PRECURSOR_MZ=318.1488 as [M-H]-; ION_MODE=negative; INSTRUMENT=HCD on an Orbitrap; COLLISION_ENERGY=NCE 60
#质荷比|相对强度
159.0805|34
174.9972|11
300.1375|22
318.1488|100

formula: C21H21NO2
precursor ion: C21H20NO2-
smiles: Cc1cc(C)c(-c2c(O)c3cccc4c3n(c2=O)CCC4)c(C)c1
